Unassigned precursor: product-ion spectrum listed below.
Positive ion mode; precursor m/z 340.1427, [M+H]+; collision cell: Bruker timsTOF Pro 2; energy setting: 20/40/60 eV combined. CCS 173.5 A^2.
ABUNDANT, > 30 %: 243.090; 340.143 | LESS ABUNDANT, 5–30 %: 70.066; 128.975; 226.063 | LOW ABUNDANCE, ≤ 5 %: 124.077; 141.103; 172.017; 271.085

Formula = C16H22ClN3O3
Groups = amide, secondary amine, piperidine, pyrrolidine, furan, aryl chloride
Smiles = O=C(NCC1CCCN(C(=O)c2ccc(Cl)o2)C1)C1CCCN1
Name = N-{[1-(5-chlorofuran-2-carbonyl)piperidin-3-yl]methyl}pyrrolidine-2-carboxamide
